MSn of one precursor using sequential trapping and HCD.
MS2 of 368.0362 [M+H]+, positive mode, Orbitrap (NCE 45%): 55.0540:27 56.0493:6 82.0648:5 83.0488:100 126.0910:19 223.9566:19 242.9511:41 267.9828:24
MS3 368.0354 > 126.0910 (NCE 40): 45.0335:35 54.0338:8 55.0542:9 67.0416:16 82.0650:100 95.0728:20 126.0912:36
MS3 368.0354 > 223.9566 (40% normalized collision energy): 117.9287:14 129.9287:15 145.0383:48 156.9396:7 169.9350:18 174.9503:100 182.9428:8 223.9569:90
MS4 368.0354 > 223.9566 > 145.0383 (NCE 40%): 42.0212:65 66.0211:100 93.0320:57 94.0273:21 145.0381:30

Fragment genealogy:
C13H15BrN5O3+ -(C6H3BrN4O2)-> C7H12NO+
C13H15BrN5O3+ -(C7H12O3)-> C6H3BrN5+ -(Br)-> C6H3N5+
1. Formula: C13H14BrN5O3
2. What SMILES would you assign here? O=C(c1nc2ncc(Br)cn2n1)N1CCOCC12CCOC2
